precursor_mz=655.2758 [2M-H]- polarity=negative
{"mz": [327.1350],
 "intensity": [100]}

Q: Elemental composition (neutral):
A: C18H20N2O4
Q: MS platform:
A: Bruker timsTOF Pro 2
Q: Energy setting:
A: 20 eV
Q: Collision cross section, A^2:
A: 239.1
